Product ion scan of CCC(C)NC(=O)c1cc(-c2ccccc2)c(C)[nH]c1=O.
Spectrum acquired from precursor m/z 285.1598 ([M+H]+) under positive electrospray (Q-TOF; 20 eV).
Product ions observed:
285.161(192),230.084(25),229.098(28),212.071(1000),211.087(287).
Collision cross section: 172.1
